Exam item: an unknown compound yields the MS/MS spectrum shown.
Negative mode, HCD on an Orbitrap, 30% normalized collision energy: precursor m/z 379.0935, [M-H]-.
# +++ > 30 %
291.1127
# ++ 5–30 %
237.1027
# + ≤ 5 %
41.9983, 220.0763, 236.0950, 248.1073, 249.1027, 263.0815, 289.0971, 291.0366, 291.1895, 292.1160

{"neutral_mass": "380.1008", "precursor_ion": "C20H15N2O6-", "fragments": "291.1127 C18H15N2O2-; 249.1027 C16H13N2O-; 237.1027 C15H13N2O-", "diagnostic_ions": "41.9983 = cyanate", "formula": "C20H16N2O6", "rdbe": "14", "class": "Benzene and substituted derivatives / Biphenyls and derivatives", "groups": "carboxylic acid, amide, benzene ring", "smiles": "O=C(O)C=CC(=O)Nc1ccc(-c2ccc(NC(=O)C=CC(=O)O)cc2)cc1"}
